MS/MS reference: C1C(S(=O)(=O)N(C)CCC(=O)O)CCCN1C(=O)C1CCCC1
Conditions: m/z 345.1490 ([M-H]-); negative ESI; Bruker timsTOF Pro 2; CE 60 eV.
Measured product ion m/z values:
+++ (over 30%): 93.9973 [CH4NO2S-] | ++ (5 to 30%): 64.9707 [HO2S-]; 63.9637 [O2S-]; 92.9892 [CH3NO2S-]; 177.0704 [C6H13N2O2S-]
CCS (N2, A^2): 176.2
